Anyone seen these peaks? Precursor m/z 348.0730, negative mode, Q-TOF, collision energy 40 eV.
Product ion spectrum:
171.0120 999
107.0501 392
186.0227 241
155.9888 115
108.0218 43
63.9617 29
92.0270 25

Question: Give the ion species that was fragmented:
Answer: [M-H]-
Question: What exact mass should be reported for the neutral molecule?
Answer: 349.0796
Question: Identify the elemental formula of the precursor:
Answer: C14H16F2NO5S-
Question: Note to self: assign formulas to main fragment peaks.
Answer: 186.0227 C7H8NO3S-; 171.0120 C7H7O3S-; 155.9888 C6H4O3S-; 108.0218 C6H4O2-; 107.0501 C7H7O-
Question: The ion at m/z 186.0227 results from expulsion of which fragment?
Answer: C7H8F2O2
Question: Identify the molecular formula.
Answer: C14H17F2NO5S
Question: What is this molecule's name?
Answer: 4,4-difluoro-1-(4-methoxybenzenesulfonamido)cyclohexane-1-carboxylic acid
Question: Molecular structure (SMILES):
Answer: C1CC(NS(=O)(=O)c2ccc(OC)cc2)(C(=O)O)CCC1(F)F
